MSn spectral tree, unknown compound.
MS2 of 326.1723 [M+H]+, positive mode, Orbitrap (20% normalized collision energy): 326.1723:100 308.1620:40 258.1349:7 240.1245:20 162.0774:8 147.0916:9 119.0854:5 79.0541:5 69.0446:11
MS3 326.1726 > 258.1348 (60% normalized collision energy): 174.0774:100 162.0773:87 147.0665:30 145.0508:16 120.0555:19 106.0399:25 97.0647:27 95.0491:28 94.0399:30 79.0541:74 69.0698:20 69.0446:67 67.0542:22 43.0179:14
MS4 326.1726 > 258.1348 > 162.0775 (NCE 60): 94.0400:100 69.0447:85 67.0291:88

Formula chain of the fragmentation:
C16H20N7O+ -(C3H4N2)-> C13H16N5O+ -(C6H8O)-> C7H8N5+
1. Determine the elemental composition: C16H19N7O
2. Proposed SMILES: OC1CC(Cn2cccn2)CC1Nc1nccc(-n2ccnc2)n1
